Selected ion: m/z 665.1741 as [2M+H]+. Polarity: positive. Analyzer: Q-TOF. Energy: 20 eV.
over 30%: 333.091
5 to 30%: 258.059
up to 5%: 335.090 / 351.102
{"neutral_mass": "332.0831", "formula": "C16H16N2O4S", "name": "2-{[3-(4,5-dimethylthiophene-2-amido)phenyl]formamido}acetic acid", "smiles": "Cc1cc(C(=O)Nc2cccc(C(=O)NCC(=O)O)c2)sc1C"}
